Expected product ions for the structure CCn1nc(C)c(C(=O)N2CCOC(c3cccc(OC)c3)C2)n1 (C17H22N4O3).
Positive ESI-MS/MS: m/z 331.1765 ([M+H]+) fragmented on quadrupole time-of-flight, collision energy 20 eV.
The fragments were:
intense (>30%): 331.177 [C17H23N4O3+], 138.067 [C6H8N3O+], 176.108 [C11H14NO+], 258.125, 181.109 [C8H13N4O+], 182.095
moderate (5-30%): 313.167 [C17H21N4O2+]
